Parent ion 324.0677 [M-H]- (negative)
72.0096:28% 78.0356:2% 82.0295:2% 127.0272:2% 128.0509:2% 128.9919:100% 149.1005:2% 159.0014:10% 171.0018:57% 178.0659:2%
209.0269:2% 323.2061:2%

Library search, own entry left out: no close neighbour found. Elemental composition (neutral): C13H13ClFN5O2. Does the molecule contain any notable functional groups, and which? amide, benzene ring, morpholine, aryl fluoride, aryl chloride. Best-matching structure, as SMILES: O=C(Cn1cnnn1)N1CCOC(c2ccc(F)c(Cl)c2)C1. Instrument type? Bruker timsTOF Pro 2. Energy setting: 40 eV. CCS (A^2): 175.5.
